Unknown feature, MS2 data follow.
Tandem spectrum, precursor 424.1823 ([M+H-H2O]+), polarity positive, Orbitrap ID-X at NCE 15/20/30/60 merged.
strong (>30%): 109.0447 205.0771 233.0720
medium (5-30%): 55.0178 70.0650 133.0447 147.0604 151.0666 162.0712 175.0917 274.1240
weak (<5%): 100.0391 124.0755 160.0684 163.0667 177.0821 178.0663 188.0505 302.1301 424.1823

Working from [M+H-H2O]+: M = 424.1823 + 17.0033 = 441.1856 Da.
Elemental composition C24H25F2N3O3 (-1.8 ppm, RDBE 13), picked from 78 formulas within 5 ppm.
My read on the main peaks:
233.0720 C12H10FN2O2+, loss of C12H14FN
205.0771 C11H10FN2O+, loss of C13H14FNO
175.0917 C12H12F+, loss of C12H12FN3O2
162.0712 C10H9FN+, loss of C14H15FN2O2
151.0666 C8H8FN2+, loss of C16H16FNO2
109.0447 C7H6F+, loss of C17H18FN3O2; fluorobenzyl
55.0178 C3H3O+, loss of C21H21F2N3O
The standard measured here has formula C24H25F2N3O3 and structure Cc1cc(-c2noc(CCC(=O)N3CCCC3CC(O)c3ccc(F)cc3)n2)ccc1F.
